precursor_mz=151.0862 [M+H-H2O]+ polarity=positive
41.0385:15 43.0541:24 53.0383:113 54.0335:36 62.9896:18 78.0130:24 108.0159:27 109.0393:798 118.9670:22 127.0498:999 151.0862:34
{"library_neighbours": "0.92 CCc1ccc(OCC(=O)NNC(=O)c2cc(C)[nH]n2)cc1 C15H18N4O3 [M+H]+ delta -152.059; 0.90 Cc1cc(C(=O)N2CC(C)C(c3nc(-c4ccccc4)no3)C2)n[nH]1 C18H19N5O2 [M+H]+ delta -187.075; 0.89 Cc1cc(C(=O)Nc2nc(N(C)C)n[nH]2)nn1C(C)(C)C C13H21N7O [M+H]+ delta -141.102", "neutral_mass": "168.0899", "formula": "C8H12N2O2", "neutral_losses": "C3H6 (propene) to 109.0393", "rdbe": "4", "smiles": "Cc1cc(C(=O)O)nn1C(C)C", "instrument": "Orbitrap ID-X", "collision_energy": "NCE 30"}
